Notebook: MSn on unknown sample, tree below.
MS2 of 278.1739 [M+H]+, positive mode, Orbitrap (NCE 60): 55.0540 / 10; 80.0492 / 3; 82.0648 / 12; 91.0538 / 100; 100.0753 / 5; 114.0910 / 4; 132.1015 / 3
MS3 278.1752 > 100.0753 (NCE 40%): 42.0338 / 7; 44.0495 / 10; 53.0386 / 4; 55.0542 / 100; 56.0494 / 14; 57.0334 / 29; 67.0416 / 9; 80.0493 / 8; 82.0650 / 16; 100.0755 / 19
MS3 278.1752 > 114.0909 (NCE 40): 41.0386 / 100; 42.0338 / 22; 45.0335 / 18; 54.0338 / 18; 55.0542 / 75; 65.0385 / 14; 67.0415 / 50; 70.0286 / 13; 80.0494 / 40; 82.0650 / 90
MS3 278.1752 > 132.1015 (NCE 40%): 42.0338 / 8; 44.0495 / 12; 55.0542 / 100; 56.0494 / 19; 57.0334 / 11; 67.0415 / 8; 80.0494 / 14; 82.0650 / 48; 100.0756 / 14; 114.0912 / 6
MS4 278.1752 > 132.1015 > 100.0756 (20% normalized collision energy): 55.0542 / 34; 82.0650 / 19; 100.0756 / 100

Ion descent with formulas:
C16H24NO3+ -(C11H14O2)-> C5H10NO+
C16H24NO3+ -(C10H12O2)-> C6H12NO+
C16H24NO3+ -(C10H10O)-> C6H14NO2+ -(CH4O)-> C5H10NO+
1. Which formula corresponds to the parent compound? C16H23NO3
2. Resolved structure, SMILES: CCC(C(=O)N1CC(OC)CC1CO)c1ccccc1
